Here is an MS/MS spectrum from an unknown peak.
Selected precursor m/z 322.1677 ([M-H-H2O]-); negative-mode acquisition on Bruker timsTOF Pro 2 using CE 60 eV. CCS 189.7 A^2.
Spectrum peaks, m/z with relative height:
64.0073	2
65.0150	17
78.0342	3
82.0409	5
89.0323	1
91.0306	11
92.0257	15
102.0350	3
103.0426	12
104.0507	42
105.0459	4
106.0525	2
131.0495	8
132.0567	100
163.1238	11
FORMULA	C18H23N5O2
SMILES	O=C(Nc1cnn(CC2CCCO2)c1)c1cccnc1N1CCCC1
NAME	N-{1-[(oxolan-2-yl)methyl]-1H-pyrazol-4-yl}-2-(pyrrolidin-1-yl)pyridine-3-carboxamide
